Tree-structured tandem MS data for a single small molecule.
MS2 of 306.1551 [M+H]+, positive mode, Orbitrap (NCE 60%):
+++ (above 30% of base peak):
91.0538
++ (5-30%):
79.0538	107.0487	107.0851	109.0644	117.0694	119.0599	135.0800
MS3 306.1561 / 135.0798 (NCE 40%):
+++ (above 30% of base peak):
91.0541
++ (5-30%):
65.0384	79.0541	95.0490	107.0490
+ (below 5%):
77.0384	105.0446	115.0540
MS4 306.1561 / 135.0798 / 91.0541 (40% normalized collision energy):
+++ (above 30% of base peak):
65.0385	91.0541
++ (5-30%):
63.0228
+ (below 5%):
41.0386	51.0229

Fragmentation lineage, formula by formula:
C14H20N5O3+, minus C5H9N5O2 gives C9H11O+, minus C2H4O gives C7H7+
Formula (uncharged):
C14H19N5O3
In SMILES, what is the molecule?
n1onc(C(=O)NCCNCc2ccccc2OCC)c1N
Assigned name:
4-amino-N-{2-[(2-ethoxybenzyl)amino]ethyl}-1,2,5-oxadiazole-3-carboxamide
